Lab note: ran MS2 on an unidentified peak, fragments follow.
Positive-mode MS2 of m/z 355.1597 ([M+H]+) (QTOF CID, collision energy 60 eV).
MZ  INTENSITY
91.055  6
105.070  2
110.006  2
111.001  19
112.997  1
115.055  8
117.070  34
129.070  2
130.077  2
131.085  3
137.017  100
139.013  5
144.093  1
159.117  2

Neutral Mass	354.1514
Precursor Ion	C19H23N4OS+
Fragments	137.017 C6H5N2S+; 117.070 C9H9+; 115.055 C9H7+
Diagnostic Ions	91.055 = benzyl/tropylium
Formula	C19H22N4OS
Rdbe	11
Groups	urea, benzene ring, imidazole, thiazole
Name	1-(4,4-dimethyl-1,2,3,4-tetrahydronaphthalen-1-yl)-3-({imidazo[2,1-b][1,3]thiazol-6-yl}methyl)urea
Smiles	CC1(C)CCC(NC(=O)NCc2cn3ccsc3n2)c2ccccc21
